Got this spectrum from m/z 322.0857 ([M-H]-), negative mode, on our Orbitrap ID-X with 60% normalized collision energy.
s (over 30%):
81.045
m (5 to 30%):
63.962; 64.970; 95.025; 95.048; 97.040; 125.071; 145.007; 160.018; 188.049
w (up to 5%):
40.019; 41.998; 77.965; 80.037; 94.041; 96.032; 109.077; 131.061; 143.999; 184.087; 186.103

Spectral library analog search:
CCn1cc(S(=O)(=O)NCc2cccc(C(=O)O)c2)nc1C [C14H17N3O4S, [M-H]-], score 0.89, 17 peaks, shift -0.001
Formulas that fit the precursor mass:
C14H17N3O4S (-3.1 ppm), C12H11F2N7O2 (-3.9 ppm), C10H19ClN5O3P (+4.9 ppm); 32 CHNOPSFCl formulas within 5 ppm
What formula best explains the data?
C14H17N3O4S
Propose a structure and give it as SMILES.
CCn1cc(S(=O)(=O)NCc2ccc(C(=O)O)cc2)nc1C
What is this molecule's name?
4-[(1-ethyl-2-methyl-1H-imidazole-4-sulfonamido)methyl]benzoic acid
